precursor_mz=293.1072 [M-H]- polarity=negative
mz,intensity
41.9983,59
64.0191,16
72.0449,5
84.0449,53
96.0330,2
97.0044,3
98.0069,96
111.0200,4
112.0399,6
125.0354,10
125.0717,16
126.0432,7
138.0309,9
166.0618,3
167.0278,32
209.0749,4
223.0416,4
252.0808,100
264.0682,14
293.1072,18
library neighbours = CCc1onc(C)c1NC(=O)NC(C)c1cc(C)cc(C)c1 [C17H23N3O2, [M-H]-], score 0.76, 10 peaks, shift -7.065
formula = C13H18N4O2S
fragments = 264.0682 C11H12N4O2S-; 167.0278 C7H7N2OS-; 125.0717 C6H9N2O-; 125.0354 C5H5N2O2-; 98.0069 C4H4NS-; 84.0449 C4H6NO-; 64.0191 C4H2N-; 41.9983 CNO-
smiles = CCc1onc(C)c1NC(=O)NC(C)c1ncc(C)s1
instrument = Orbitrap ID-X, MSn scans merged into one pseudo-MS2
collision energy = NCE 15/20/30/40/60 merged
